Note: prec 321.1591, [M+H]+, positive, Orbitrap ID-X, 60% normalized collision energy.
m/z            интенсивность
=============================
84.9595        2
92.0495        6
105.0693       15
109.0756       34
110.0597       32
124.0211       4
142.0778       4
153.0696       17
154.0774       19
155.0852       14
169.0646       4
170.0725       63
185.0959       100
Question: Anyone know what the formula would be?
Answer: C20H20N2O2
Question: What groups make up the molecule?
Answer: amide; methoxy; benzene ring; pyridine
Question: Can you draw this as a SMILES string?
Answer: COc1ccc2cc(C(C)C(=O)NCc3ccccn3)ccc2c1
